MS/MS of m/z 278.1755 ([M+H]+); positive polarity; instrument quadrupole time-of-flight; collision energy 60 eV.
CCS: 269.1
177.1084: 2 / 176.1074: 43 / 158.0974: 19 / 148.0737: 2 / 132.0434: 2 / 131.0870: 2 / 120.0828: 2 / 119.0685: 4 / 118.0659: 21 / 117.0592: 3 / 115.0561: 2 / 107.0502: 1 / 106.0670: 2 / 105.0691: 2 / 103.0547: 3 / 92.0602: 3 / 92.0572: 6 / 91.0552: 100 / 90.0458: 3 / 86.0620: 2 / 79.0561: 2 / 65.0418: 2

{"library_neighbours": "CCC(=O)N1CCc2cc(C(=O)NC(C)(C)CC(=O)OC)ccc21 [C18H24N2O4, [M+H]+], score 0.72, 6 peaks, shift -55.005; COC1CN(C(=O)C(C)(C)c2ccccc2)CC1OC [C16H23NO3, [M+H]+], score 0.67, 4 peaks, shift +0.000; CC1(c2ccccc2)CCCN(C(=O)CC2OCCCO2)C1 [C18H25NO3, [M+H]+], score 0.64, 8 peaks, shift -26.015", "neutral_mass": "277.1678", "candidate_formulas": "C9H23N7OS (-0.9 ppm), C16H23NO3 (+1.6 ppm), C9H20FN7O2 (+7.1 ppm); 8 CHNOPSFCl formulas within 10 ppm", "formula": "C16H23NO3", "rdbe": "6", "smiles": "CC(C)(C)OC(C(=O)N1CCC(O)C1)c1ccccc1"}
